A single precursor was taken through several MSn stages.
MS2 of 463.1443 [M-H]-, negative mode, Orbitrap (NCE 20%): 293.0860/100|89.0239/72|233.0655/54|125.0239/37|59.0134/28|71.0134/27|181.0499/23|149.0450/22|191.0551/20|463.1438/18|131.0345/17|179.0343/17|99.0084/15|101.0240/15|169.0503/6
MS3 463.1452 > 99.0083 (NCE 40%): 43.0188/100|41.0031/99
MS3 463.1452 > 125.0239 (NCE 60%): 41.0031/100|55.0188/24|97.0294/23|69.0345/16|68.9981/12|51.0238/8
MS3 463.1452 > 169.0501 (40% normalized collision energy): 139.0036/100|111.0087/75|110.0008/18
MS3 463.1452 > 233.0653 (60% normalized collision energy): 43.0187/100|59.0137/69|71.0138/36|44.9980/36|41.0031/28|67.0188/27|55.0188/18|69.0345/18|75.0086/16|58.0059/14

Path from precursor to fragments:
C19H27O13- -(C15H24O10)-> C4H3O3-
C19H27O13- -(C13H22O10)-> C6H5O3-
C19H27O13- -(C11H18O9)-> C8H9O4-
C19H27O13- -(C10H14O6)-> C9H13O7-
What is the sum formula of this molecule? C19H28O13. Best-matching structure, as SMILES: COc1cc(OC2OC(COC3OCC(O)(CO)C3O)C(O)C(O)C2O)cc(OC)c1O.
